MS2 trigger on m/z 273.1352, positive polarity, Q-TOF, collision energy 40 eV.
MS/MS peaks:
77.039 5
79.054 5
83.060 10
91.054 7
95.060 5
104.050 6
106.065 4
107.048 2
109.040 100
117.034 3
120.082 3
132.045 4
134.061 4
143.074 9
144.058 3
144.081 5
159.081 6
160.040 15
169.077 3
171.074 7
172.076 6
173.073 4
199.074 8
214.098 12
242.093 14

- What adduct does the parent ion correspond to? [M+H]+
- What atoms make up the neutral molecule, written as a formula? C14H16N4O2
- SMILES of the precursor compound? CNC(=O)c1ccc(C)c(NC(=O)c2ccnn2C)c1
